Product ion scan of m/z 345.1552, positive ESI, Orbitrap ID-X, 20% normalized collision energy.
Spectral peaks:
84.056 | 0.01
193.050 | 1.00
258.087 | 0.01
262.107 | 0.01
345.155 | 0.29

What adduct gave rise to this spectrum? [M+H]+
Which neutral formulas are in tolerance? C15H22F2N4OS (-0.9 ppm), C17H20N4O4 (-1.5 ppm), C19H27Cl2F (+1.6 ppm), C12H20F4N4O3 (+2.2 ppm), C12H23F3N4O2S (-4.2 ppm); 32 CHNOPSFCl formulas within 5 ppm
Neutral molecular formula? C17H20N4O4
Give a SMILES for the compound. COc1cc(C)c(C(=O)N2CCCC2c2nncn2C)cc1C(=O)O
